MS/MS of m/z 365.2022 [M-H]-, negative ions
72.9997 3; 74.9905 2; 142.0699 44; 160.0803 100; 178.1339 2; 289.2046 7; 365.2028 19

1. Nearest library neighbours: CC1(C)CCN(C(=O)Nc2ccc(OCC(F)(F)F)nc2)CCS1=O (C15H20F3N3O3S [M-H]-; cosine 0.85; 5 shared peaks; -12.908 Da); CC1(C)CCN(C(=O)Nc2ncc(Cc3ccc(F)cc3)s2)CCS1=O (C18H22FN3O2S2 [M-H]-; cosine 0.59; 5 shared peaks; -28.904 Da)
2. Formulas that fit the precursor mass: C16H24F2N8 (+0.8 ppm), C18H30N4O2S (+1.4 ppm), C13H25F3N8O (-2.4 ppm), C13H28ClFN8O (+9.9 ppm); 39 CHNOPSFCl formulas within 10 ppm
3. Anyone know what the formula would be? C18H30N4O2S
4. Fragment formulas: 289.2046 C16H25N4O-; 160.0803 C7H14NOS-; 142.0699 C7H12NS-
5. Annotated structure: CC(C)Cn1ncc(NC(=O)N2CCS(=O)C(C)(C)CC2)c1C1CC1
6. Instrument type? Bruker timsTOF Pro 2
7. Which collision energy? 20/40/60 eV combined
8. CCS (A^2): 203.2
